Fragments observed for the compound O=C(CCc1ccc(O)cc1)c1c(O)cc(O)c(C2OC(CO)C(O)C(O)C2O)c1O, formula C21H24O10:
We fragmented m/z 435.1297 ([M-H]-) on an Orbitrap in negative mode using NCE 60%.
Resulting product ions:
# TALL, 30-100%
123.045 [C7H7O2-],125.025 [C6H5O3-],137.061 [C8H9O2-],167.035 [C8H7O4-]
# MEDIUM, 5-30%
81.035 [C5H5O-],93.035 [C6H5O-],95.050 [C6H7O-],119.051 [C8H7O-],165.056 [C9H9O3-],179.035 [C9H7O4-],189.056 [C11H9O3-],209.046 [C10H9O5-]
